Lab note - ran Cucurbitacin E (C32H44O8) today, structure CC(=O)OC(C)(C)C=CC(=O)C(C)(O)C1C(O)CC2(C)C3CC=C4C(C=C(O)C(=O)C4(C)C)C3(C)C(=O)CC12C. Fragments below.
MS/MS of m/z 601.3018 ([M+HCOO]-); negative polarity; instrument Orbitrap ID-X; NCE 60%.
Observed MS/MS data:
strong (>30%): 44.998 [CHO2-] 59.013 [C2H3O2-] 121.066 [C8H9O-]
medium (5-30%): 85.065 [C5H9O-] 109.066 [C7H9O-] 137.060 [C8H9O2-] 148.053 [C9H8O2-] 163.076 [C10H11O2-] 187.075 [C12H11O2-] 393.169 [C24H25O5-]
weak (<5%): 111.081 [C7H11O-] 201.092 [C13H13O2-]
